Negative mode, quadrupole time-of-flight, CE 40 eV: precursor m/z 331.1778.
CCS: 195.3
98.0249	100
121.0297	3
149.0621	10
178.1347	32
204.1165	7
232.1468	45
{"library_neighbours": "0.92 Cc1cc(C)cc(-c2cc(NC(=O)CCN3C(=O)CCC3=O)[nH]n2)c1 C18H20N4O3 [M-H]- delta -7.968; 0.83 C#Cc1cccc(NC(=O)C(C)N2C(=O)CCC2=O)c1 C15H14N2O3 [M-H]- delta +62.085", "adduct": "[M-H]-", "formula": "C17H24N4O3", "precursor_ion": "C17H23N4O3-", "fragments": "232.1468 C13H18N3O-, 178.1347 C10H16N3-, 98.0249 C4H4NO2-", "groups": "amide; imide; pyrazole", "smiles": "O=C(CCN1C(=O)CCC1=O)Nc1cc(CC2CCCCC2)n[nH]1"}
